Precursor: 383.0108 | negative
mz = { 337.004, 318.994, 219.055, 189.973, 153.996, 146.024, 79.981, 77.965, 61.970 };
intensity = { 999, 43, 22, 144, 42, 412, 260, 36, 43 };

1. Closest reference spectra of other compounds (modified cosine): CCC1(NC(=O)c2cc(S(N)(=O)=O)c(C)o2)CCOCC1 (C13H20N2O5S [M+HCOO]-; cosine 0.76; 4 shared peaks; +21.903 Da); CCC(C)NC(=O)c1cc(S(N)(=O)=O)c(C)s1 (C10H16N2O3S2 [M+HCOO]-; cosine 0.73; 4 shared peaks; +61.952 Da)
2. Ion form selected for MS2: [M+HCOO]-
3. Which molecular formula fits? C14H11ClN2O4S
4. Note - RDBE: 10
5. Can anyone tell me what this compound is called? chlorthalidone
6. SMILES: NS(=O)(=O)c1cc(C2(O)NC(=O)c3ccccc32)ccc1Cl
7. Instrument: Orbitrap ID-X
8. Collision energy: stepped or merged NCE 15/20/60
